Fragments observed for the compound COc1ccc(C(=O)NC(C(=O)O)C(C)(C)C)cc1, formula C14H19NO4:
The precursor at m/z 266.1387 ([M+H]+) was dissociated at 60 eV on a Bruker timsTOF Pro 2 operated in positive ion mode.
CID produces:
62.0163 22 C5H2+
63.0240 39 C5H3+
77.0387 999 C6H5+
79.0557 35 C6H7+
92.0258 708 C6H4O+
107.0494 170 C7H7O+
135.0445 312 C8H7O2+
Ion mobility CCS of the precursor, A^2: 160.2
